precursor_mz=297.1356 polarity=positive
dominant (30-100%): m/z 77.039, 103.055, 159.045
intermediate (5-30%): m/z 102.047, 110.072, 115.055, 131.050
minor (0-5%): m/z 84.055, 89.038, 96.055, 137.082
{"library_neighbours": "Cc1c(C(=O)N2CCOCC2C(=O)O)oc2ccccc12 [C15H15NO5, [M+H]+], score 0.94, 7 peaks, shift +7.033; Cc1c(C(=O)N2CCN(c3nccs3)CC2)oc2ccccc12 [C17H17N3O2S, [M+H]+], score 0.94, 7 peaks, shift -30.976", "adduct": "[M+H]+", "candidate_formulas": "C9H16N10S (+1.1 ppm), C16H16N4O2 (+3.4 ppm), C15H20O6 (+7.9 ppm), C9H13FN10O (+8.6 ppm); 29 CHNOPSFCl formulas within 10 ppm", "formula": "C16H16N4O2", "diagnostic_ions": "77.039 = phenyl", "smiles": "Cc1c(C(=O)N2CCn3c(C)nnc3C2)oc2ccccc12", "instrument": "Bruker timsTOF Pro 2", "collision_energy": "60 eV", "ccs": "173.3"}
